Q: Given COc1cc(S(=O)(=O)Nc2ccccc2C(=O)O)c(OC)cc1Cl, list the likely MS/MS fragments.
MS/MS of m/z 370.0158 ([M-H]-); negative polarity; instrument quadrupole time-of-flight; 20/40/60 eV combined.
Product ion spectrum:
DOMINANT, above 30% of base peak at m/z 232.017; 326.027 [C14H13ClNO4S-]; 370.017 [C15H13ClNO6S-].
INTERMEDIATE, 5-30% at m/z 92.051 [C6H6N-]; 154.991 [C7H4ClO2-]; 168.045; 170.985; 196.040; 215.015.
MINOR, below 5% at m/z 91.043 [C6H5N-]; 125.988; 128.975; 218.953 [C7H4ClO4S-]; 231.009; 295.980 [C12H7ClNO4S-].
